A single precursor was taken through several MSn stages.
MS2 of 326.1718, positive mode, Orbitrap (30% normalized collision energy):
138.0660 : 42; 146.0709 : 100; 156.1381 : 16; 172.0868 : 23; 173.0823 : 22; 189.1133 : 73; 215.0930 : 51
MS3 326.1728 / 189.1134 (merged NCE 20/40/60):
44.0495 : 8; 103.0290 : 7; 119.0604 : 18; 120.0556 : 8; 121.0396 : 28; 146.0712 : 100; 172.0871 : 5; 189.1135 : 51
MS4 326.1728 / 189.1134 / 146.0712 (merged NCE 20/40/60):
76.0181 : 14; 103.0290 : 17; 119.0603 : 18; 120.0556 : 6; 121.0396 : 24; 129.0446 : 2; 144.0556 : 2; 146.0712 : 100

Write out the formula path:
C16H20N7O+, minus C6H7N3O gives C10H13N4+, minus C2H5N gives C8H8N3+
adduct: [M+H]+
formula: C16H19N7O
smiles: CCn1cc(NC(=O)N2CCN(c3ccc(C#N)cn3)CC2)cn1
